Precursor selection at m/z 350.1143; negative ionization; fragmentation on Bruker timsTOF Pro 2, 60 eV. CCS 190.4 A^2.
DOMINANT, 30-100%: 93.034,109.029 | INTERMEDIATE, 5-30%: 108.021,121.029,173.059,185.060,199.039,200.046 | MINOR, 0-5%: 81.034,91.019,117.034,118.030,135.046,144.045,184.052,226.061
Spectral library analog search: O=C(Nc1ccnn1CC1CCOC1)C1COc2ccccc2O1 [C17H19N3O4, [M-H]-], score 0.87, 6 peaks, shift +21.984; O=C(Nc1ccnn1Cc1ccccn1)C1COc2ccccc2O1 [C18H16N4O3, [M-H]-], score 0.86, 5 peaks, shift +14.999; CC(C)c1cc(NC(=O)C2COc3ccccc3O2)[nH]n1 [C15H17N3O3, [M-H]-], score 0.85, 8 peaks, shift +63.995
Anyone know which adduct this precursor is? [M-H]-
What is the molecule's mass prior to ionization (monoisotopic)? 351.1219
Candidate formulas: C19H17N3O4 (-0.9 ppm), C12H22N3O7P (+5.8 ppm), C20H15F2N3O (+9.3 ppm); 78 CHNOPSFCl formulas within 10 ppm
Best-fit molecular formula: C19H17N3O4
Fragment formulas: 109.029 C6H5O2-, 108.021 C4H2N3O-, 93.034 C6H5O-
Putative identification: N-[3-(2-methoxyphenyl)-1H-pyrazol-5-yl]-2,3-dihydro-1,4-benzodioxine-2-carboxamide
Structure, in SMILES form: COc1ccccc1-c1cc(NC(=O)C2COc3ccccc3O2)[nH]n1
